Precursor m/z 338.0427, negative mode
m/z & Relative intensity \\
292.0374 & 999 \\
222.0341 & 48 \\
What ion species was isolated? [M+HCOO]-. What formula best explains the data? C10H10F3N3O2S. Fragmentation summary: 292.0374 C10H9F3N3O2S-, 222.0341 C9H8N3O2S-. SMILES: CC(O)(CNC(=O)c1csc2cncn12)C(F)(F)F. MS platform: Orbitrap ID-X. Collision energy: NCE 15%.
